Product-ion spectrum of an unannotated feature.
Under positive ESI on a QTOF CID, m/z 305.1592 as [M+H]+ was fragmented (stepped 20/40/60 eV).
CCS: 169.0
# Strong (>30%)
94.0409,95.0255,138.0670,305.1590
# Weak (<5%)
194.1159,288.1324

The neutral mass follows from [M+H]+ as 305.1592 - 1.0073 = 304.1519 Da.
22 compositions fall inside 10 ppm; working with C13H19F3N4O (+2.7 ppm; RDBE 5).
Key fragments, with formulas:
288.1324 C13H17F3N3O+, loss of ammonia (H3N)
138.0670 C6H8N3O+, loss of C7H12F3N
95.0255 C4H3N2O+, loss of C9H17F3N2
Substructures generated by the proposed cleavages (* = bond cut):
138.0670 *CCNC(=O)c1ccn[nH]1
95.0255 *C(=O)c1ccn[nH]1
Candidate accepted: O=C(NCCNC1CCCC(C(F)(F)F)C1)c1ccn[nH]1, C13H19F3N4O.
